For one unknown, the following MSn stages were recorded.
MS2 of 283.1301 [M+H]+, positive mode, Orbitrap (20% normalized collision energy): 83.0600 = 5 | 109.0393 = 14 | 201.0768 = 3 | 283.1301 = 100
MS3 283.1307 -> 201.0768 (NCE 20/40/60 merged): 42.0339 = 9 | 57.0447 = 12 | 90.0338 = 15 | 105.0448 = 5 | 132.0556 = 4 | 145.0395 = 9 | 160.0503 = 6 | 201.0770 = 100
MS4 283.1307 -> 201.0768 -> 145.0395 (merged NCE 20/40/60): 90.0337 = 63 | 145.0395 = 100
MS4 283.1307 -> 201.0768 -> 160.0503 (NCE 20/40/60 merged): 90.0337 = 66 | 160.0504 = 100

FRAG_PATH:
C14H15N6O+ -(C4H6N2)-> C10H9N4O+ -(C2H4N2)-> C8H5N2O+
C14H15N6O+ -(C4H6N2)-> C10H9N4O+ -(C2H3N)-> C8H6N3O+
- Top-ranked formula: C14H14N6O
- Canonical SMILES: Cc1nc(-c2cccc(NC(=O)c3cnn(C)c3)c2)n[nH]1
